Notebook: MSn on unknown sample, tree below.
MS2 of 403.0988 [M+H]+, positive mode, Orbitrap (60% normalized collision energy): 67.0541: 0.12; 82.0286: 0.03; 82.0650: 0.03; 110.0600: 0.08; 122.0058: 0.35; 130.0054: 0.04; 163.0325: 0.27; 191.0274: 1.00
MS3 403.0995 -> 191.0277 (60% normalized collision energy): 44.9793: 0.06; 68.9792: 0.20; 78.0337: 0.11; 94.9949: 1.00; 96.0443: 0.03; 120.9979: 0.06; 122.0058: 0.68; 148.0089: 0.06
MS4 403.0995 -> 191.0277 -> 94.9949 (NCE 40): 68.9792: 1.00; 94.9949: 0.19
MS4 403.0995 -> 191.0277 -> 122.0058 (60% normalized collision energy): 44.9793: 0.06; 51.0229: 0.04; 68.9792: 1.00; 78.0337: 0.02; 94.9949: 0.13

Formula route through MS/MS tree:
C19H20ClN4O2S+ -(C10H13ClN2O)-> C9H7N2OS+
Formula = C19H19ClN4O2S
Smiles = Cn1nc(-c2cccs2)cc1C(=O)N1CCCC(Oc2ccncc2Cl)C1
